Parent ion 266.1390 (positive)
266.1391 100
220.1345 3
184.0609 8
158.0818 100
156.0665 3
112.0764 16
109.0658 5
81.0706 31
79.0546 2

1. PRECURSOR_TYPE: [M+H]+
2. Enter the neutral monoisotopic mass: 265.1314
3. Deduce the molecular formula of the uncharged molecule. C14H19NO4
4. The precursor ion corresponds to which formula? C14H20NO4+
5. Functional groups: carboxylic acid; amide; pyrrolidine
6. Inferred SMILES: O=C(C1CC2CC2C1)N1CC2CCOC2(C(=O)O)C1
7. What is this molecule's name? (3aRS,6aRS)-5-[(1R,3r,5S)-bicyclo[3.1.0]hexane-3-carbonyl]-hexahydro-2H-furo[2,3-c]pyrrole-6a-carboxylic acid
8. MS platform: Bruker timsTOF Pro 2
9. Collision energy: 20 eV
10. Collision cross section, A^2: 160.6
